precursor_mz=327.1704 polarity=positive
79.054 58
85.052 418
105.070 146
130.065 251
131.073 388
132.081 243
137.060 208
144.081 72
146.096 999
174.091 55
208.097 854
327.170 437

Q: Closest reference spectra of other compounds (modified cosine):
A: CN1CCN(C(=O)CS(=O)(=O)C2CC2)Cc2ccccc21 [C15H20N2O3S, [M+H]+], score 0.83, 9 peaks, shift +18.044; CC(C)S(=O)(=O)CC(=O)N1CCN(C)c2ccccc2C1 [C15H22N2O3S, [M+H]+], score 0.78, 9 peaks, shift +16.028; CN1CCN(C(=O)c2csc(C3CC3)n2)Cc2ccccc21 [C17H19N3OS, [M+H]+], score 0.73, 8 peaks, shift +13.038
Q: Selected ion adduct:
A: [M+H]+
Q: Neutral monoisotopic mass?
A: 326.1630
Q: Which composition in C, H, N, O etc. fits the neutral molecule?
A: C19H22N2O3
Q: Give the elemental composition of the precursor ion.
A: C19H23N2O3+
Q: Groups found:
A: amide; methoxy; aniline nitrogen; benzene ring
Q: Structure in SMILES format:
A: COc1cccc(OCC(=O)N2CCN(C)c3ccccc3C2)c1
Q: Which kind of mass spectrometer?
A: Orbitrap ID-X, MSn scans merged into one pseudo-MS2
Q: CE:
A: stepped or merged NCE 20/30/40/60
